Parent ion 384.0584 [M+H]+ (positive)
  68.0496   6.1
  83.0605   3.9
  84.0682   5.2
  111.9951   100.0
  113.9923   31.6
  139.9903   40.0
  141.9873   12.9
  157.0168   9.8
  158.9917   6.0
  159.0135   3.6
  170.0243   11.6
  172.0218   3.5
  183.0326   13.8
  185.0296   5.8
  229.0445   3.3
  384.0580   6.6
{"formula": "C16H15ClFN3O3S", "smiles": "C(=O)(c1cc(Cl)ccn1)N1CCN(S(=O)(=O)c2ccccc2F)CC1", "name": "1-(4-chloropyridine-2-carbonyl)-4-(2-fluorobenzenesulfonyl)piperazine", "instrument": "Bruker timsTOF Pro 2", "collision_energy": "40 eV", "ccs": "178.9"}
